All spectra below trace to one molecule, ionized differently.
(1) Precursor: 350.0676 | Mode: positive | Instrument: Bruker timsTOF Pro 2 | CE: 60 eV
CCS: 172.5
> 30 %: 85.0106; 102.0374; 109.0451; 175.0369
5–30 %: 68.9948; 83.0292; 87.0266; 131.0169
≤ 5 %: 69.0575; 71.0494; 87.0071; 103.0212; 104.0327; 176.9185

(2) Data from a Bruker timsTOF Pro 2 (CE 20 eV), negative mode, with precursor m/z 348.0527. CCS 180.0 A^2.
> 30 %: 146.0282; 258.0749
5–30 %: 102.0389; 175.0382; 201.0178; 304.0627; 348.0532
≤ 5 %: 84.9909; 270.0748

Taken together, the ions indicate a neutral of 349.0603 from 350.0676 as [M+H]+, 349.0600 from 348.0527 as [M-H]-.
formula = C14H14F3NO4S
fragments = from the [M-H]- precursor, 304.0627 C13H13F3NO2S-; 258.0749 C12H11F3NO2-; 175.0382 C8H6F3O-; 146.0282 C5H8NO2S-; 102.0389 C4H8NS-
smiles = O=C(Cc1ccc(OC(F)(F)F)cc1)NC1(C(=O)O)CCSC1
